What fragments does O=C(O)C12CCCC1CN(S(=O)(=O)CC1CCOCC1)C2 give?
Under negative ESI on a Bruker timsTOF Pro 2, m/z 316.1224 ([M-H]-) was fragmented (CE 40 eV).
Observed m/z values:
LARGE (> 30 %): 154.0876 / 174.0594 / 272.1333. MEDIUM (5–30 %): 64.9710 / 79.9818 / 91.9815 / 163.0430 / 178.0541. SMALL (≤ 5 %): 156.0483 / 173.0514.
CCS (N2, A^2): 169.6
